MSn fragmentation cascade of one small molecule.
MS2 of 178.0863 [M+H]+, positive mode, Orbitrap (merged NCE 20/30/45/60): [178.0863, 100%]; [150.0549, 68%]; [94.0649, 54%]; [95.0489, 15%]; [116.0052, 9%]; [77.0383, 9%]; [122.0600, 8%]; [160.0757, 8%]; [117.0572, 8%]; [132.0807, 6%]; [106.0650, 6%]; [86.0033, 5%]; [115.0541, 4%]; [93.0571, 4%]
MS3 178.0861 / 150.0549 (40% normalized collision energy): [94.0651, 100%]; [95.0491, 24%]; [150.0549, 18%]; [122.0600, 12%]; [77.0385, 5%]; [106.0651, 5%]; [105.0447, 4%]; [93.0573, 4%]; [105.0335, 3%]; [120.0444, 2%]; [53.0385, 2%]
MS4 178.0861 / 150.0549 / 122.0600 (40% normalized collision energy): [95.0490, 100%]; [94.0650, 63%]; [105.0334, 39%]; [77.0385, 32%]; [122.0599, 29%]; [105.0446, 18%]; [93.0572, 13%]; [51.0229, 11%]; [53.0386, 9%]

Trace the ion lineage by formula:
C10H12NO2+, minus C2H4 gives C8H8NO2+, minus CO gives C7H8NO+
1. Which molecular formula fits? C10H11NO2
2. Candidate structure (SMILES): O=C(O)c1cccc2c1CCCN2
3. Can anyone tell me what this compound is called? 1,2,3,4-tetrahydroquinoline-5-carboxylic acid
